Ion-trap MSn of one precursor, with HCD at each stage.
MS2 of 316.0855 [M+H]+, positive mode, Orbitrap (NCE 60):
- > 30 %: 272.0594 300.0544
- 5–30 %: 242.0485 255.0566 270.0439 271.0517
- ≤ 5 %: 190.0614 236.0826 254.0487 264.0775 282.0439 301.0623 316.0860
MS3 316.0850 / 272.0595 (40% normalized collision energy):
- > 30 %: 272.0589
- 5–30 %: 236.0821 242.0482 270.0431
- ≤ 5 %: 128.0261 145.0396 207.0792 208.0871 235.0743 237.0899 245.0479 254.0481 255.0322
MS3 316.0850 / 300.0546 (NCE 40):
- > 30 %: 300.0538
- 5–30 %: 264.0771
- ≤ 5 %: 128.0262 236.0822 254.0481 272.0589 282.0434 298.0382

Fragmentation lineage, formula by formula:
C16H15ClN3O2+, minus C2H4O gives C14H11ClN3O+
C16H15ClN3O2+, minus CH4 gives C15H11ClN3O2+
formula: C16H14ClN3O2
class: Organoheterocyclic compounds > Diazanaphthalenes > Benzodiazines
smiles: COc1cc2ncnc(Nc3cccc(Cl)c3)c2cc1OC
name: Tyrphostin
